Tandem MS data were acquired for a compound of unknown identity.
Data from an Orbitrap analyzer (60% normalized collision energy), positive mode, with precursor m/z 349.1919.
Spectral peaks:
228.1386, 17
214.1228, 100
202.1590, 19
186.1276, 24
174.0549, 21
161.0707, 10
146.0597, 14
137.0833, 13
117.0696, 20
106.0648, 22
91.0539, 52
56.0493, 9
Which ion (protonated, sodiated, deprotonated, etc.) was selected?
[M+H]+
Give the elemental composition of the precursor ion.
C22H25N2O2+
Which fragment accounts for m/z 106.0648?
C7H8N+
Telltale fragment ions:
91.0539 = benzyl/tropylium
Formula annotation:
C22H24N2O2
From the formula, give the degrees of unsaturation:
12
Structure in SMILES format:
O=C1CC(N2CCC(Cc3ccccc3)CC2)C(=O)N1c1ccccc1
Give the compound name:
3-(4-benzylpiperidin-1-yl)-1-phenylpyrrolidine-2,5-dione
